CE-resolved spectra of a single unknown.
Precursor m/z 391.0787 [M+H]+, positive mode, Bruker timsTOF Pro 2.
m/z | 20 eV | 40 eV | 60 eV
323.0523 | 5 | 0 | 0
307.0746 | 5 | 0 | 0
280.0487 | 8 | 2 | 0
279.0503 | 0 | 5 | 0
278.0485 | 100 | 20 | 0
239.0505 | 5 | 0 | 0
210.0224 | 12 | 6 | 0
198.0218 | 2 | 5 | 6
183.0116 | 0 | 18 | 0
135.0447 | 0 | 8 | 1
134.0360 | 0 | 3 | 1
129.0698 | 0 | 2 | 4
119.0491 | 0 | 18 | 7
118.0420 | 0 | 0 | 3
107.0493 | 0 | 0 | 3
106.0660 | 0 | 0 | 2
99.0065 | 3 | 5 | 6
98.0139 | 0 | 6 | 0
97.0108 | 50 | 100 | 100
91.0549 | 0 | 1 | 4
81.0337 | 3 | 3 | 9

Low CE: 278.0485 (C13H12NO4S+) most intense. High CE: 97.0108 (C5H5S+) most intense.
Q: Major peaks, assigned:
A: 278.0485 C13H12NO4S+, 210.0224 C9H8NO3S+, 183.0116 C8H7O3S+, 119.0491 C8H7O+, 97.0108 C5H5S+
Q: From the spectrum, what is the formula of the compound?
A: C18H18N2O4S2
Q: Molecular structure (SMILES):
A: c1(C)ccc(S(=O)(=O)NCc2ccco2)cc1C(=O)NCc1cccs1
